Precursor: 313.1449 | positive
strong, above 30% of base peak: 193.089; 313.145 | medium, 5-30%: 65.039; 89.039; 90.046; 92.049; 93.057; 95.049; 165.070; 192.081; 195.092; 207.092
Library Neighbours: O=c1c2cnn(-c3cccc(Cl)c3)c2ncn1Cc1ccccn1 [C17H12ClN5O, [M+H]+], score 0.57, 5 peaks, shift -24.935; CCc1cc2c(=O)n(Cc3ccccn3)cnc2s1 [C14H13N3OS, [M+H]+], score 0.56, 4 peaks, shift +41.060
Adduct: [M+H]+
Neutral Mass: 312.1375
Formula: C20H16N4
Fragments: 195.092 C13H11N2+, 93.057 C6H7N+, 92.049 C6H6N+
Smiles: c1ccc(N2N=C3N(c4ccccc4)C2N3c2ccccc2)cc1
Name: 3,5,6-Triphenyl-2,3,5,6-tetraazabicyclo[2.1.1]hex-1-ene
Instrument: Orbitrap ID-X, MSn scans merged into one pseudo-MS2
Collision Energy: merged NCE 20/40/60
